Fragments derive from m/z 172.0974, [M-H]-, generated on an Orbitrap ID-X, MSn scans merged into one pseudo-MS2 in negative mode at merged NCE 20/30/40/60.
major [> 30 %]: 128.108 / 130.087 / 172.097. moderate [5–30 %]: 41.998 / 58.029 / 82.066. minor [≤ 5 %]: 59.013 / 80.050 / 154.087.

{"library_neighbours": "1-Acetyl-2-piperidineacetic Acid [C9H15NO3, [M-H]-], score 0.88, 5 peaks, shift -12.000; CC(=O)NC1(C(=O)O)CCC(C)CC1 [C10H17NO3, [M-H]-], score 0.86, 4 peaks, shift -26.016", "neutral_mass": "173.1052", "candidate_formulas": "C8H15NO3 (-3.0 ppm)", "formula": "C8H15NO3", "neutral_losses": "C2H2O (ketene) to 130.087, CO2 (carbon dioxide) to 128.108", "diagnostic_ions": "59.013 = acetate or sugar cross-ring ion; 41.998 = cyanate", "class": "Fatty Acyls / Fatty acids and conjugates", "smiles": "CC(=O)NCCCCCC(=O)O", "name": "6-Acetamidohexanoic acid"}
